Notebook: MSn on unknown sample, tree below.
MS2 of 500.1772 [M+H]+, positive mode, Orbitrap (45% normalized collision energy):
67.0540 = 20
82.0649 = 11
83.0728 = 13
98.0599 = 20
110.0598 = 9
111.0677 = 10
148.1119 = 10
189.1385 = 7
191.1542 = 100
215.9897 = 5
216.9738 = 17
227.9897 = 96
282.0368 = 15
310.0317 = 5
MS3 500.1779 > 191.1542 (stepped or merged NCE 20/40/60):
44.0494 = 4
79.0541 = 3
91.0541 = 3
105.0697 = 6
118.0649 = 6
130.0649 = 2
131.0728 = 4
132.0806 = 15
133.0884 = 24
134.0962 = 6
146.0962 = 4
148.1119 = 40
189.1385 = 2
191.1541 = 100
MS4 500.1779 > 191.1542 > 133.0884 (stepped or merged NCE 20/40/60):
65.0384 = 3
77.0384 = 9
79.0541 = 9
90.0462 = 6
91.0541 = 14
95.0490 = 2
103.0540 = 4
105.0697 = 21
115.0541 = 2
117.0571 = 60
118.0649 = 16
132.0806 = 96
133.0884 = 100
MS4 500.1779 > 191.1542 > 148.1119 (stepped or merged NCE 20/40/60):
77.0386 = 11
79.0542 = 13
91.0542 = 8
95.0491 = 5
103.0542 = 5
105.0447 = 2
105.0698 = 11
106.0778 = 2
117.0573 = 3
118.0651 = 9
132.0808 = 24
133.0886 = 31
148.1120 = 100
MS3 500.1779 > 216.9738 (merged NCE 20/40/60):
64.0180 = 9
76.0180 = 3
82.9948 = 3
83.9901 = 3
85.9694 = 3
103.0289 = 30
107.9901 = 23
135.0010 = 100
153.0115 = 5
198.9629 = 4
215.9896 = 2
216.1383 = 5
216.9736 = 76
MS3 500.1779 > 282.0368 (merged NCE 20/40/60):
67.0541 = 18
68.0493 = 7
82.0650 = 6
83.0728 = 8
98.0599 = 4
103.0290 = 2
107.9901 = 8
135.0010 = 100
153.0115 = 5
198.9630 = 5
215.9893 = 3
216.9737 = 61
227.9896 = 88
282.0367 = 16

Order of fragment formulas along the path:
C24H30N5O3S2+ -(C12H11N3O3S2)-> C12H19N2+ -(C3H8N)-> C9H11N+
C24H30N5O3S2+ -(C12H11N3O3S2)-> C12H19N2+ -(C2H5N)-> C10H14N+
C24H30N5O3S2+ -(C13H18N2O)-> C11H12N3O2S2+
Proposed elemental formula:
C24H29N5O3S2
SMILES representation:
n1snc2cccc(S(=O)(=O)N3CCC(C(=O)N4CCN(c5cccc(C)c5C)CC4)CC3)c12
Substance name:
4-({4-[4-(2,3-DIMETHYLPHENYL)PIPERAZINE-1-CARBONYL]PIPERIDIN-1-YL}SULFONYL)-2,1,3-BENZOTHIADIAZOLE
